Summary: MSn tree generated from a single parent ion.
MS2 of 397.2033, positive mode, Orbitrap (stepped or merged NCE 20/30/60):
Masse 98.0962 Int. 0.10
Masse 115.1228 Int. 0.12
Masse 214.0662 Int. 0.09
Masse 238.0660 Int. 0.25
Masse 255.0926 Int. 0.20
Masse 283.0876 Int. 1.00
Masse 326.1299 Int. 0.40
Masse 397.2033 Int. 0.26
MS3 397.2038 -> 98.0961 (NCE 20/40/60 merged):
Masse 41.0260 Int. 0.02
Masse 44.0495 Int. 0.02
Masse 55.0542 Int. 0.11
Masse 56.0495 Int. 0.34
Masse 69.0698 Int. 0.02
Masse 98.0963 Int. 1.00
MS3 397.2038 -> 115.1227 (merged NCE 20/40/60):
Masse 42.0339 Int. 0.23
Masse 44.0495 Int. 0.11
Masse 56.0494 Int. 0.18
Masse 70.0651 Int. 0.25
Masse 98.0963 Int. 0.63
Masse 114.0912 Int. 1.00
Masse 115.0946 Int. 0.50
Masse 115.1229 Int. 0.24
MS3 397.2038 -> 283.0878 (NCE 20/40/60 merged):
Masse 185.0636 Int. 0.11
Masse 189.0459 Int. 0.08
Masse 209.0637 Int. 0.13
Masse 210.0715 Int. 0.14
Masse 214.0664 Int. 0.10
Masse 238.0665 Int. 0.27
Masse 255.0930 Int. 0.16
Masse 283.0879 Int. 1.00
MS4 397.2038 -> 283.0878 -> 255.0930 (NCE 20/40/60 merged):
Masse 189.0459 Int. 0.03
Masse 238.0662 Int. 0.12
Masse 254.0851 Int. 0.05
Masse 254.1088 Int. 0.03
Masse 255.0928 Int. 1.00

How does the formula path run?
C22H26FN4O2+ -(C16H14FN3O2)-> C6H12N+
C22H26FN4O2+ -(C16H11FN2O2)-> C6H15N2+
C22H26FN4O2+ -(C6H14N2)-> C16H12FN2O2+ -(CO)-> C15H12FN2O+
ADDUCT	[M+H]+
FORMULA	C22H25FN4O2
SMILES	Cc1[nH]c(C=C2C(=O)Nc3ccc(F)cc32)c(C)c1C(=O)NCCN1CCCC1
NAME	Toceranib
